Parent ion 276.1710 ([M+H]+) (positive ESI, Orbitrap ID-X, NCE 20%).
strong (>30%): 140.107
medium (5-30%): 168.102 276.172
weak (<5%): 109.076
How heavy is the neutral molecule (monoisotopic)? 275.1634. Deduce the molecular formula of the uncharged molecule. C15H21N3O2. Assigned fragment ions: 168.102 C9H14NO2+; 140.107 C8H14NO+. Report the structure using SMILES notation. Cc1ccncc1NC(=O)C(C(C)C)N1CCCC1=O.
